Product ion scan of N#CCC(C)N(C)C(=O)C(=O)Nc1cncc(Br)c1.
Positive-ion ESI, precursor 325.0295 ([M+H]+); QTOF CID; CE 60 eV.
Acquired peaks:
198.951:1000; 155.946:32; 143.945:50; 120.033:852; 119.025:432; 92.038:241; 91.030:160; 76.020:30
Ion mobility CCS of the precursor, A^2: 168.2
